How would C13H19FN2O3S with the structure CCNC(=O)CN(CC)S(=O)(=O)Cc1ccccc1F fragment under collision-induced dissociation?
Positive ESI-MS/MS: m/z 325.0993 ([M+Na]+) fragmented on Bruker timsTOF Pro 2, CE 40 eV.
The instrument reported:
| m/z | rel. int. | ion |
|---|---|---|
| 83.031 | 2 |  |
| 91.052 | 3 |  |
| 91.055 | 4 | C7H7+ |
| 95.035 | 22 |  |
| 97.011 | 21 |  |
| 99.005 | 3 |  |
| 109.045 | 55 | C7H6F+ |
| 120.043 | 2 | C5H7NNaO+ |
| 137.068 | 100 | C5H10N2NaO+ |
| 137.107 | 4 |  |
| 152.095 | 2 |  |
| 153.070 | 3 |  |
| 192.118 | 2 |  |
| 194.130 | 2 |  |
| 204.090 | 2 |  |
Collision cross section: 172.1
